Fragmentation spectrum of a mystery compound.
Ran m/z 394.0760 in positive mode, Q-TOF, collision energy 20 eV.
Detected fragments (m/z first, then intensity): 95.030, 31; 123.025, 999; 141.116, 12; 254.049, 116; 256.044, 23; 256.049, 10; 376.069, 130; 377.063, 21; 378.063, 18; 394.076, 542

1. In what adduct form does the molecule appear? [M+H]+
2. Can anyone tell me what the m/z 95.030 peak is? C6H4F+
3. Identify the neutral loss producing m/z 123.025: C14H10ClN3O
4. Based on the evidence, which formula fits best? C21H13ClFN3O2
5. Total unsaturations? 16
6. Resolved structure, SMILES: O=C(Nc1ccc(Cl)cc1-c1nc2ccccc2nc1O)c1cccc(F)c1
